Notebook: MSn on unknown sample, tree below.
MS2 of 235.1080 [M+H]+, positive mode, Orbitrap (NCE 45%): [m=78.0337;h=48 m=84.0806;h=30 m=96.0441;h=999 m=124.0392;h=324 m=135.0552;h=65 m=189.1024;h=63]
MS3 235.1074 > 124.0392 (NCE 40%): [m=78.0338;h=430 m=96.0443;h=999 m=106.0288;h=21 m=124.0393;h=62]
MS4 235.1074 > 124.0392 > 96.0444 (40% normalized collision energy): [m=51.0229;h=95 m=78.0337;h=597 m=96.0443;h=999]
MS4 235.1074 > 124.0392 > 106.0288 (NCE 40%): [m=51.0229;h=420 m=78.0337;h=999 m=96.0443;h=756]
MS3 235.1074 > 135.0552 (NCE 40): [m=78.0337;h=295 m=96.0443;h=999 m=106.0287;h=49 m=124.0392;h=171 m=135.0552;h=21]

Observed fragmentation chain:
C12H15N2O3+ -(C6H9NO)-> C6H6NO2+ -(CO)-> C5H6NO+
C12H15N2O3+ -(C6H9NO)-> C6H6NO2+ -(H2O)-> C6H4NO+
C12H15N2O3+ -(C5H8O2)-> C7H7N2O+
State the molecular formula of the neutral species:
C12H14N2O3
Tentative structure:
O=C(O)C1CCN(C(=O)c2ccccn2)CC1
